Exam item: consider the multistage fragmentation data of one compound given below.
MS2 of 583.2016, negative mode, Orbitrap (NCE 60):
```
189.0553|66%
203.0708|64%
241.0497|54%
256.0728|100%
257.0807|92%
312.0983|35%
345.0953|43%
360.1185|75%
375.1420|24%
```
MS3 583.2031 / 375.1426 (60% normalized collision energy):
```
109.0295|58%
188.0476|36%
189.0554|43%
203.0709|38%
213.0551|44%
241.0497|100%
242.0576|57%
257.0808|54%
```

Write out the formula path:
C27H35O14-, minus C7H12O7 gives C20H23O7-
1. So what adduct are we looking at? [M+HCOO]-
2. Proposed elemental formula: C26H34O12
3. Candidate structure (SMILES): COc1cc2c(cc1O)C(c1ccc(OC3OC(CO)C(O)C(O)C3O)c(OC)c1)C(CO)C(O)(CO)C2
4. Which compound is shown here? (+)-Cycloolivil glucoside
